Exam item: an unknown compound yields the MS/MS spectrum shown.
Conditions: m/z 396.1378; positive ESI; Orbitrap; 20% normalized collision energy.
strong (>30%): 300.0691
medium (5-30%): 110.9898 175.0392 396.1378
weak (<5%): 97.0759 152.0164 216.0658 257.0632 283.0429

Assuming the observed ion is [M+H]+, M is 396.1378 - 1.0073 = 395.1305 Da.
71 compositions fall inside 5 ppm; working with C21H21N3O3S (+0.4 ppm; RDBE 13).
Peak-by-peak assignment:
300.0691 C16H14NO3S+, loss of C5H8N2
283.0429 C16H11O3S+, loss of C5H11N3
175.0392 C10H7O3+, loss of C11H15N3S
152.0164 C7H6NOS+, loss of C14H16N2O2
97.0759 C5H9N2+, loss of C16H13NO3S
Annotated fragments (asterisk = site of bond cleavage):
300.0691 *C(CNC(=O)c1cc2cccc(OC)c2o1)c1ccsc1
175.0392 *C(=O)c1cc2cccc(OC)c2o1
152.0164 *C(=O)NCC(*)c1ccsc1
97.0759 *n1nc(C)cc1C
The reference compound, COc1cccc2cc(C(=O)NCC(c3ccsc3)n3nc(C)cc3C)oc12, has the formula C21H21N3O3S.
